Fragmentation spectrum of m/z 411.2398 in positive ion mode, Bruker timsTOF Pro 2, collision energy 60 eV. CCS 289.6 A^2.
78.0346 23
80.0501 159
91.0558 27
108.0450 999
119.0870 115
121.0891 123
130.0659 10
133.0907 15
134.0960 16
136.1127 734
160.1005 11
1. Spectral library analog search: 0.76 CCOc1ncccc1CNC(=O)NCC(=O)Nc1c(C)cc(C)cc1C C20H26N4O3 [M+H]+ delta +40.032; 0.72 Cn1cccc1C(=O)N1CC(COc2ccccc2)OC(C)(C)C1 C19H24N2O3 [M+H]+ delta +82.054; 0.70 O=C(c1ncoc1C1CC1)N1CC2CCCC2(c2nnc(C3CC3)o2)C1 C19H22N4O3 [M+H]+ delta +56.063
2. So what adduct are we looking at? [M+H]+
3. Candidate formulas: C23H30N4O3 (+1.8 ppm), C14H35N8O2PS (-3.9 ppm), C16H27FN10O2 (+5.5 ppm), C19H26N10O (+8.3 ppm); 66 CHNOPSFCl formulas within 10 ppm
4. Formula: C23H30N4O3
5. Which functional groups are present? amide, urea, benzene ring, pyridine
6. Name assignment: 2-[({[2-(cyclopentyloxy)pyridin-3-yl]methyl}carbamoyl)amino]-N-(2,4,6-trimethylphenyl)acetamide
7. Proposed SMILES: Cc1cc(C)c(NC(=O)CNC(=O)NCc2cccnc2OC2CCCC2)c(C)c1
